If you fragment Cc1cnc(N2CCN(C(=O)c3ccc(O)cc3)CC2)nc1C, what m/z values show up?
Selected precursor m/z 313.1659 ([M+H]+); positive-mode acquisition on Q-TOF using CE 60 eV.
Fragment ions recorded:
high | 93.034 [C6H5O+] 121.029 [C7H5O2+] 150.103 [C8H12N3+]
mid | 65.039 [C5H5+] 80.050 [C5H6N+] 107.061 [C6H7N2+] 108.081 [C7H10N+] 123.092 124.088 [C6H10N3+]
low | 82.066 [C5H8N+] 109.078 [C6H9N2+] 176.119 [C10H14N3+]
